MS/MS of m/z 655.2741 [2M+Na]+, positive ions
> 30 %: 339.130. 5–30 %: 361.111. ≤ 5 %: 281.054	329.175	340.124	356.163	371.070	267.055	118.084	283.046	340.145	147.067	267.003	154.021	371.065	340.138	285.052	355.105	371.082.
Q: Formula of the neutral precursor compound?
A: C17H20N2O4
Q: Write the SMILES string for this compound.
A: COc1ccc2[nH]cc(CC(=O)NC3CC(CC(=O)O)C3)c2c1
Q: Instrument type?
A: Bruker timsTOF Pro 2
Q: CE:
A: 60 eV
Q: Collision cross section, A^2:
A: 241.9
